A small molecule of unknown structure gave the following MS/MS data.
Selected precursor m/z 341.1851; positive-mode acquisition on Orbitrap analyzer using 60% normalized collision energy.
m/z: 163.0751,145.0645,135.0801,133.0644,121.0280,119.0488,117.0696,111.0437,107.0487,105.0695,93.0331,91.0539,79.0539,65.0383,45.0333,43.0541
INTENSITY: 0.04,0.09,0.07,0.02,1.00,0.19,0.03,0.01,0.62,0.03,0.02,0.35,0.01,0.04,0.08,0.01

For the [M+H]+ case the neutral comes to 341.1851 - 1.0073 = 340.1778 Da.
The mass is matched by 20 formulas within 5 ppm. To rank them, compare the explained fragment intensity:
C14H25N6O2P +0.5 ppm, 100%
C13H21FN8O2 +2.0 ppm, 100%
C20H24N2O3 -2.6 ppm, 100%
C15H25ClN6O 0.0 ppm, 61%
C13H24N8OS -4.6 ppm, 59%
Parsimony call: C20H24N2O3 (-2.6 ppm, RDBE 10) beats C14H25N6O2P, which covers the fragments equally but needs more heteroatom kinds.
MS2 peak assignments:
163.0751 C10H11O2+, loss of C10H14N2O
145.0645 C10H9O+, loss of C10H16N2O2
135.0801 C9H11O+, loss of C11H14N2O2
121.0280 C7H5O2+, loss of C13H20N2O
119.0488 C8H7O+, loss of C12H18N2O2
107.0487 C7H7O+, loss of C13H18N2O2
91.0539 C7H7+, loss of C13H18N2O3; benzyl/tropylium
65.0383 C5H5+, loss of C15H20N2O3
45.0333 C2H5O+, loss of C18H20N2O2
Identified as c1(OCCC)ccccc1C(=O)N(CCC(N)=O)Cc1ccccc1 (molecular formula C20H24N2O3).
